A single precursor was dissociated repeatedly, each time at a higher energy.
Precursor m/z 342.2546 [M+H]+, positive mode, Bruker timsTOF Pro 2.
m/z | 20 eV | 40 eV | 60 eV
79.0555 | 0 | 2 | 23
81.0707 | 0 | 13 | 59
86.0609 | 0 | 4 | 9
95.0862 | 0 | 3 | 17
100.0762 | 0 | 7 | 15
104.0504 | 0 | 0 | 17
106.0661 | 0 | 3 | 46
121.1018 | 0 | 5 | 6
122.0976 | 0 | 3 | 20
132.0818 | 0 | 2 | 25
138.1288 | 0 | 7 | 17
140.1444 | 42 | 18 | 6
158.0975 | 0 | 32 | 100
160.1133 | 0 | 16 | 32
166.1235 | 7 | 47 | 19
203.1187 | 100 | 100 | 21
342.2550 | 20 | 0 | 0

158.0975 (C11H12N+) becomes the base peak at high energy, while 203.1187 (C12H15N2O+) holds that role at low energy.
{"fragments": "203.1187 C12H15N2O+; 166.1235 C10H16NO+; 160.1133 C11H14N+; 158.0975 C11H12N+; 140.1444 C9H18N+; 138.1288 C9H16N+; 132.0818 C9H10N+; 122.0976 C8H12N+", "formula": "C21H31N3O", "name": "2-cyclopentyl-N-[(1-phenylpyrrolidin-3-yl)methyl]pyrrolidine-1-carboxamide", "smiles": "O=C(NCC1CCN(c2ccccc2)C1)N1CCCC1C1CCCC1"}
